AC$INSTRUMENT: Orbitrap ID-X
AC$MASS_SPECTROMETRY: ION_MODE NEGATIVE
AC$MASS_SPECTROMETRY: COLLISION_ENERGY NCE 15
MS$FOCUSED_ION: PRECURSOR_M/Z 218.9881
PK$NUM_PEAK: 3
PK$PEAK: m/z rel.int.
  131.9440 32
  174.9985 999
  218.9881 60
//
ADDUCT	[M-H]-
FORMULA	C8H9ClO3S
SMILES	CC(C)Oc1cc(C(=O)O)sc1Cl
NAME	5-Chloro-4-isopropoxythiophene-2-carboxylic acid
